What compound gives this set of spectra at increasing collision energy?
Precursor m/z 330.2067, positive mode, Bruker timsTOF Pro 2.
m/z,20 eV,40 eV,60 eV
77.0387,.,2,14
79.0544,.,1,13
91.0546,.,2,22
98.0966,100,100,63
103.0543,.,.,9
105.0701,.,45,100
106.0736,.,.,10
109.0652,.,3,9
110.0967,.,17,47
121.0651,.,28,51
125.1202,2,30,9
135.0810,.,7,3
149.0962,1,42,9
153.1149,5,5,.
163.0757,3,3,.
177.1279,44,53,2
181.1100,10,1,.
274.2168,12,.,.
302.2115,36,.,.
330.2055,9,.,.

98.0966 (C6H12N+) is most intense at low collision energy but is overtaken by 105.0701 (C8H9+) at high collision energy.
Give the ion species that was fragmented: [M+H-NH3]+. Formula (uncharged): C20H30N2O3. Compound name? 4-methyl-1-{2-[5-methyl-2-(propan-2-yl)phenoxy]propanoyl}piperidine-2-carboxamide. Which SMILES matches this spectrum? Cc1ccc(C(C)C)c(OC(C)C(=O)N2CCC(C)CC2C(N)=O)c1.
